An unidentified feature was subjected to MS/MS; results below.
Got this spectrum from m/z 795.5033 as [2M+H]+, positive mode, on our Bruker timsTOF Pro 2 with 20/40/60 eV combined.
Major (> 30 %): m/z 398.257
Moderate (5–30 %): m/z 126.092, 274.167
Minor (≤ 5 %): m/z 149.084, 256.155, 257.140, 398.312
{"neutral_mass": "397.2478", "fragments": "398.257 C22H32N5O2+; 274.167 C14H20N5O+; 126.092 C7H12NO+", "formula": "C22H31N5O2", "rdbe": "10", "groups": "amide, pyridine, pyrazole", "smiles": "Cc1n[nH]c2ncc(NC(=O)C3CCC(NC(=O)CC4CCCCC4)CC3)cc12", "name": "4-(2-cyclohexylacetamido)-N-{3-methyl-1H-pyrazolo[3,4-b]pyridin-5-yl}cyclohexane-1-carboxamide"}
